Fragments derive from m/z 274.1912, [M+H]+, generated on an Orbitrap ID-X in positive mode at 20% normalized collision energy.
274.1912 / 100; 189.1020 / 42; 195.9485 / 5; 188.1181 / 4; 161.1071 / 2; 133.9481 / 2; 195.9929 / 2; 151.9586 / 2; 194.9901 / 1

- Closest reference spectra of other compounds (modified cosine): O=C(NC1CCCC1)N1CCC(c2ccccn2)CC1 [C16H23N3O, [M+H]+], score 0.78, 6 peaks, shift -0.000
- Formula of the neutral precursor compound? C16H23N3O
- Substructure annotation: amide; pyridine; piperidine
- Please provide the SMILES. O=C(NC1CCCC1)C1CCCN(c2ccccn2)C1
